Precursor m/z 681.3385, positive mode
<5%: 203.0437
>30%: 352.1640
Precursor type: [2M+Na]+
Elemental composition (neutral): C18H23N3O3
Formula, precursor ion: C36H46N6NaO6+
MS2 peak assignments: 352.1640 C18H23N3NaO3+
Name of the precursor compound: N-(2-{[(4-phenylbutan-2-yl)carbamoyl]amino}ethyl)furan-2-carboxamide
Translate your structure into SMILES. CC(CCc1ccccc1)NC(=O)NCCNC(=O)c1ccco1
Instrument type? Bruker timsTOF Pro 2
Collision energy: stepped 20/40/60 eV
Collision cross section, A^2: 260.2
